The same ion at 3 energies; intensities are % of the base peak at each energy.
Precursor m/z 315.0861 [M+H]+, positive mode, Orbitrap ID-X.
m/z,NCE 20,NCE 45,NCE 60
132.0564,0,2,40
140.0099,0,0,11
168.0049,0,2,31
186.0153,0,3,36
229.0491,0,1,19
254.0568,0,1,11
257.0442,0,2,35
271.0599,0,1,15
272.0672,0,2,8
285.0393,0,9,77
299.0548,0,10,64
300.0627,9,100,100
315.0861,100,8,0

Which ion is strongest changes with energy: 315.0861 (C17H15O6+) at the low end, 300.0627 (C16H12O6+) at the high end.
Question: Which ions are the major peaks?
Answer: 300.0627 C16H12O6+, 299.0548 C16H11O6+, 285.0393 C15H9O6+, 271.0599 C15H11O5+, 257.0442 C14H9O5+, 254.0568 C15H10O4+
Question: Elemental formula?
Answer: C17H14O6
Question: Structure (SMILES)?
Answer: COc1ccc(-c2coc3cc(O)c(OC)c(O)c3c2=O)cc1
Question: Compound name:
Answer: Irisolidone
Question: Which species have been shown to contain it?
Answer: Pueraria montana, Iris tingitana, Wisteria brachybotrys, Iris pseudopumila and others
